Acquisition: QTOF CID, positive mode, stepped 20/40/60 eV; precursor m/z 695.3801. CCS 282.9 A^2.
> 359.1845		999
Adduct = [2M+Na]+
Formula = C20H24N4O
